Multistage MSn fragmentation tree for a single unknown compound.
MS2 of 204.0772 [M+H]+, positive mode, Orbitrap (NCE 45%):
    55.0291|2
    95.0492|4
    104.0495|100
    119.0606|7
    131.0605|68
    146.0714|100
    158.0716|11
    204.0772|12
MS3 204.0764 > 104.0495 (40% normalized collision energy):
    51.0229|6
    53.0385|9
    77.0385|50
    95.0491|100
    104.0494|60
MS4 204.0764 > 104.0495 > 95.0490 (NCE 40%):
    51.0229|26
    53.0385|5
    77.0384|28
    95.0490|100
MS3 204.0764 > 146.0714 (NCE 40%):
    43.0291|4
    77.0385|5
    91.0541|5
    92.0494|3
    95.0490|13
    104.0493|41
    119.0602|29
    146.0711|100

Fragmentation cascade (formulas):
C10H10N3O2+ -(C2H2O2)-> C8H8N3+
{"formula": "C10H9N3O2", "smiles": "O=C(O)Cn1cnc(-c2ccccc2)n1"}
